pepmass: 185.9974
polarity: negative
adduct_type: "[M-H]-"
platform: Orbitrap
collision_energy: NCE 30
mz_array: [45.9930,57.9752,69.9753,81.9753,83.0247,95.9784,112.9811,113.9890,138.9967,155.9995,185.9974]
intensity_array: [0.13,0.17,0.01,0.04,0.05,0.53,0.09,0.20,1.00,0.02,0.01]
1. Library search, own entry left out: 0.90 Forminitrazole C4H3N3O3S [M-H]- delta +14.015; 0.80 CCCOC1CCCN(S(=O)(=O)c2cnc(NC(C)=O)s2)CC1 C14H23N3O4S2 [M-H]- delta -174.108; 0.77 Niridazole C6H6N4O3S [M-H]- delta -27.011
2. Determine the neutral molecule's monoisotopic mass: 187.0052
3. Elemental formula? C5H5N3O3S
4. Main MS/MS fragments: 138.9967 C5H3N2OS-, 113.9890 C3H2N2OS-, 112.9811 C3HN2OS-, 95.9784 C3N2S-, 81.9753 C3NS-, 45.9930 NO2-
5. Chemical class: Organic nitrogen compounds > Organonitrogen compounds > N-arylamides
6. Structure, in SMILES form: CC(=O)Nc1ncc([N+](=O)[O-])s1
7. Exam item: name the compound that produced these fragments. Nithiamide
